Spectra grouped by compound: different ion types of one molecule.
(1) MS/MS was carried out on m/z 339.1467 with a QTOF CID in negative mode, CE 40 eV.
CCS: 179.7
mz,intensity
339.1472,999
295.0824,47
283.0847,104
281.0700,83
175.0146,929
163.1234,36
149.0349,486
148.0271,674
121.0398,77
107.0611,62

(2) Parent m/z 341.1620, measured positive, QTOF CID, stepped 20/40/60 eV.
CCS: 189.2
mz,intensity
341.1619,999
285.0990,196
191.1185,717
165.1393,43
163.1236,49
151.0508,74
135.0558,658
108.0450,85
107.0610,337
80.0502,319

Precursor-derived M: 340.1540 from 339.1467 as [M-H]-, 340.1547 from 341.1620 as [M+H]+.
formula: C18H20N4O3
fragments: from the [M-H]- precursor, 283.0847 C14H11N4O3-, 175.0146 C8H3N2O3-, 149.0349 C7H5N2O2-, 148.0271 C7H4N2O2-, 121.0398 C6H5N2O-
smiles: CC(C)Cn1ncc(C(=O)Nc2ccc3oc(=O)[nH]c3c2)c1C1CC1
